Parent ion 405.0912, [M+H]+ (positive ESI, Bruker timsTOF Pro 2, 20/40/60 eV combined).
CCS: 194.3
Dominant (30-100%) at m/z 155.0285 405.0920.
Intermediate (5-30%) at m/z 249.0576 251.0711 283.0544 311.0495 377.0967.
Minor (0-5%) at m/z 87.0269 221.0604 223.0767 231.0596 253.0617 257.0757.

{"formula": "C22H16N2O4S", "smiles": "Cc1nc(N2C(=O)c3oc4ccccc4c(=O)c3C2c2cccc(O)c2)sc1C", "name": "2-(4,5-dimethyl-1,3-thiazol-2-yl)-1-(3-hydroxyphenyl)-1H,2H,3H,9H-chromeno[2,3-c]pyrrole-3,9-dione"}
